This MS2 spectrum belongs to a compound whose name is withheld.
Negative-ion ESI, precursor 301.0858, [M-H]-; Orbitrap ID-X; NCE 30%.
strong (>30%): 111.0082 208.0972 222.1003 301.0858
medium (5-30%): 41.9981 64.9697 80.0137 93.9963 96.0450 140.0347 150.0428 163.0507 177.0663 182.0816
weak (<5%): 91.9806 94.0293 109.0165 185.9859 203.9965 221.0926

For [M-H]- the neutral molecule weighs 301.0858 + 1.0073 = 302.0931.
A 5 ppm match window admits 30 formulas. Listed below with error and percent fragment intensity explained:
C10H20F2N2O2S2 -1.2 ppm, 84%
C12H18N2O5S -1.9 ppm, 100%
C10H12F2N6O3 -2.7 ppm, 51%
C11H16FN4O3P -4.4 ppm, 89%
Unlike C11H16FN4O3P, C12H18N2O5S can explain m/z 93.9963, namely as CH4NO2S-.
Formula C12H18N2O5S matches the most product ion signal (-1.9 ppm, 5 rings plus double bonds).
Main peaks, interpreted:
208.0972 C11H14NO3-, loss of CH3NO2S
185.9859 C6H4NO4S-, loss of C6H13NO
182.0816 C9H12NO3-, loss of C3H5NO2S
109.0165 C5H3NO2-, loss of C7H14NO3S
96.0450 C5H6NO-, loss of C7H11NO4S
93.9963 CH4NO2S-, loss of C11H13NO3
80.0137 C4H2NO-, loss of C8H15NO4S
64.9697 HO2S-, loss of C12H16N2O3
41.9981 CNO-, loss of C11H17NO4S; cyanate
The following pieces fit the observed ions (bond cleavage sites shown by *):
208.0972 *c1cc(C(=O)N2CCOCC2CC)co1
185.9859 *C(=O)c1coc(S(=O)(=O)NC)c1
182.0816 *c1cc(C(=O)N2CCOCC2*)co1
96.0450 *CC1COCCN1*
Solution: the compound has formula C12H18N2O5S and SMILES CCC1COCCN1C(=O)c1coc(S(=O)(=O)NC)c1.
